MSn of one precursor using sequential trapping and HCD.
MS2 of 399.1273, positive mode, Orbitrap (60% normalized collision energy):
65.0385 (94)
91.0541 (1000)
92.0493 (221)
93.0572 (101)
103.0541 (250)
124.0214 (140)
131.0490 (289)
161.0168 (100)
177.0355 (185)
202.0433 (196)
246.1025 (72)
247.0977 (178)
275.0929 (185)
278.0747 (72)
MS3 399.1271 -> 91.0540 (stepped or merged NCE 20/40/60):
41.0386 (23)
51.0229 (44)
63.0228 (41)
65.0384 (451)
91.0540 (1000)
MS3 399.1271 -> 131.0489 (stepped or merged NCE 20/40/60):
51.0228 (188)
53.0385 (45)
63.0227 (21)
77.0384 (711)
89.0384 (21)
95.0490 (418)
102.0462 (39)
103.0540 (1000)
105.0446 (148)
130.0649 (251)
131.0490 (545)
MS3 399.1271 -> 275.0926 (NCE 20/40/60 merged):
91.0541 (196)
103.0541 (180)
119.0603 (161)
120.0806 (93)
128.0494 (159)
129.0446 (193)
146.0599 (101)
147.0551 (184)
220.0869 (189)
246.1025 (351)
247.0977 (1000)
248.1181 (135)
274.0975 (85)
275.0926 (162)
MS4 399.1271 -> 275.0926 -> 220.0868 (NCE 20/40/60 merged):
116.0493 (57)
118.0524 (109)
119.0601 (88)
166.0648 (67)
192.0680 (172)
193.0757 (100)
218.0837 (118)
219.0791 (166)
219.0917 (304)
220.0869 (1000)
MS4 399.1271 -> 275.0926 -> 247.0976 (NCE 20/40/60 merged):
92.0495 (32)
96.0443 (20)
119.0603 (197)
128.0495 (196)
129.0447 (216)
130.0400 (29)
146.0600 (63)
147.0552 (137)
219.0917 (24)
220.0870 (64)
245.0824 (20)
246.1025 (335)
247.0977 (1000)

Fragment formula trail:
C23H19N4OS+ -(C16H12N4OS)-> C7H7+
C23H19N4OS+ -(C14H12N4S)-> C9H7O+
Precursor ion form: [M+H]+
Provide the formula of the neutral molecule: C23H18N4OS
Q: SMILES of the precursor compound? N1=C2c3ccccc3N=C(SCc3ccncc3)N2C(=O)C1Cc1ccccc1
